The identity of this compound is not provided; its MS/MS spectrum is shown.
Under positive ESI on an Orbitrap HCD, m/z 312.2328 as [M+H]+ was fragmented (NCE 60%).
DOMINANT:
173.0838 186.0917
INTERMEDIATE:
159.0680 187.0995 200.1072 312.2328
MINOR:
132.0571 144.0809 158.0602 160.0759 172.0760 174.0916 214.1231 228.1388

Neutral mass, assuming [M+H]+: 312.2328 - 1.0073 = 311.2255 Da.
5 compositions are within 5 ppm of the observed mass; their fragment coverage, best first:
C21H29NO +2.0 ppm, 100%
C13H31ClFN5 +1.0 ppm, 62%
C11H27F2N7O +3.2 ppm, 59%
C18H30FNO2 -1.7 ppm, 0%
Fragment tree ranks C21H29NO first (+2.0 ppm, RDBE 8).
So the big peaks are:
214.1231 C14H16NO+, loss of C7H14
200.1072 C13H14NO+, loss of C8H16
187.0995 C12H13NO+, loss of C9H17
186.0917 C12H12NO+, loss of C9H18
173.0838 C11H11NO+, loss of C10H19
159.0680 C10H9NO+, loss of C11H21
So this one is (Z)-1-Methyl-2-(undec-6-enyl)quinolin-4(1H)-one, C21H29NO, with SMILES CCCCC=CCCCCCc1cc(=O)c2ccccc2n1C.
Which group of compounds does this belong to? Organoheterocyclic compounds > Quinolines and derivatives > Quinolones and derivatives
Source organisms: Tetradium ruticarpum
